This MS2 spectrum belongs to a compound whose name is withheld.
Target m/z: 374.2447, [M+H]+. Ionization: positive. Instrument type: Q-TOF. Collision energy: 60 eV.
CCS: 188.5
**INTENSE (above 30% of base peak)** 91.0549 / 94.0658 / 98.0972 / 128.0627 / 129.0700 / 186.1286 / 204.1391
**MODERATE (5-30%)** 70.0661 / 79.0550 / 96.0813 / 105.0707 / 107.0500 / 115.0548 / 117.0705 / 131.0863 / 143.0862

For [M+H]+ the neutral molecule weighs 374.2447 - 1.0073 = 373.2374.
28 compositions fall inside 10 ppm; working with C21H31N3O3 (+2.4 ppm; RDBE 8).
Working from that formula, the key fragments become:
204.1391 C13H18NO+, loss of C8H14N2O2
186.1286 C13H16N+, loss of C8H16N2O3
129.0700 C10H9+, loss of C11H23N3O3
128.0627 C10H8+, loss of C11H24N3O3
117.0705 C9H9+, loss of C12H23N3O3
105.0707 C8H9+, loss of C13H23N3O3
98.0972 C6H12N+, loss of C15H20N2O3
94.0658 C6H8N+, loss of C15H24N2O3
91.0549 C7H7+, loss of C14H25N3O3
Explained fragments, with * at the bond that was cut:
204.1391 *CN1CCCC(CO)(c2ccccc2)C1
186.1286 *CN1CCCC(C*)(c2ccccc2)C1
Our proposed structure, CNC(=O)C1CCN(C(=O)CN2CCCC(CO)(c3ccccc3)C2)CC1, matches the formula C21H31N3O3.
Configuration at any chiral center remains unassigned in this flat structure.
